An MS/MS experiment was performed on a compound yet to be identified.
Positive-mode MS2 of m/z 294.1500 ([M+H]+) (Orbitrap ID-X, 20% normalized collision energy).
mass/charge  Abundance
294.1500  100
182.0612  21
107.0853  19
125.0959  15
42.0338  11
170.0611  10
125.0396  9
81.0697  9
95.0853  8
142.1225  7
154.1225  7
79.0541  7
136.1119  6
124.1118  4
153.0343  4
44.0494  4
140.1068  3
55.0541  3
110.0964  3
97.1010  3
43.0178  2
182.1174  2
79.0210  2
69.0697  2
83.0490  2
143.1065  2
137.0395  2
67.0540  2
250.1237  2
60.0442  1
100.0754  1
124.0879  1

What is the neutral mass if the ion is [M+H]+? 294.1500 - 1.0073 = 293.1427 Da.
For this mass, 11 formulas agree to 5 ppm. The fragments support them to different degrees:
C16H20FNO3 0.0 ppm, 99%
C9H20FN7OS -2.3 ppm, 77%
C11H21ClFN5O +2.9 ppm, 88%
C10H21FN5O2P +3.5 ppm, 84%
C19H19NO2 +3.9 ppm, 72%
Most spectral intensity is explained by C16H20FNO3; it sits at 0.0 ppm with RDBE 7.
Product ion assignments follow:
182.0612 C9H9FNO2+, loss of C7H12O
170.0611 C8H9FNO2+, loss of C8H12O
142.1225 C8H16NO+, loss of C8H5FO2
125.0959 C8H13O+, loss of C8H8FNO2
125.0396 C7H6FO+, loss of C9H15NO2
107.0853 C8H11+, loss of C8H10FNO3
95.0853 C7H11+, loss of C9H10FNO3
81.0697 C6H9+, loss of C10H12FNO3
42.0338 C2H4N+, loss of C14H17FO3
Annotation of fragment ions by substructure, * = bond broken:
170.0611 *N(*)C(=O)COc1cccc(F)c1
142.1225 *N1CC(C2CCOCC2)C1
125.0959 *CC(C*)C1CCOCC1
125.0396 *COc1cccc(F)c1
Hence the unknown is O=C(COc1cccc(F)c1)N1CC(C2CCOCC2)C1, corresponding to C16H20FNO3.
